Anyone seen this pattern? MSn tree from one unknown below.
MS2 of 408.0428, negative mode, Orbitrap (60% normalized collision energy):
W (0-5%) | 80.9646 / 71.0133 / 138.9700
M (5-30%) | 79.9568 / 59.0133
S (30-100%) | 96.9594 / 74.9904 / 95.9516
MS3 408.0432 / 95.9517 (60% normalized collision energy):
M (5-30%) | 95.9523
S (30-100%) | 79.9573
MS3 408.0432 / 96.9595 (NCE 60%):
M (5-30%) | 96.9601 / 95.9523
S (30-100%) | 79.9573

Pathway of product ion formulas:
C14H18NO9S2-, minus C14H18NO5S gives O4S-
C14H18NO9S2-, minus C14H17NO5S gives HO4S-
Q: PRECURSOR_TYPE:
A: [M-H]-
Q: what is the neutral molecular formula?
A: C14H19NO9S2
Q: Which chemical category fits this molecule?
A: Organooxygen compounds
Q: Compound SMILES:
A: O=S(=O)(O)ON=C(Cc1ccccc1)SC1OC(CO)C(O)C(O)C1O
Q: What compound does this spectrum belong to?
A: Glucotropaeolin
Q: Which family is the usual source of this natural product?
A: Brassicaceae
